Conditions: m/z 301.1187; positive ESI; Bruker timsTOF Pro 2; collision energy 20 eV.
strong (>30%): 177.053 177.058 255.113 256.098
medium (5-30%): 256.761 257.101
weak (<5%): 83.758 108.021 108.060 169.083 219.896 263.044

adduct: [M+H]+
neutral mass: 300.1110
precursor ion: C16H17N2O4+
fragments: 256.098 C15H14NO3+; 255.113 C15H15N2O2+; 177.053 C10H9O3+
neutral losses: CH3NO (formamide (or NH3 + CO)) to 256.098; CH2O2 (formic acid (or H2O + CO)) to 255.113
formula: C16H16N2O4
rdbe: 10
groups: carboxylic acid; amide; benzene ring
smiles: c12cc(C(NC(=O)c3cccn3C)C(=O)O)ccc1OCC2
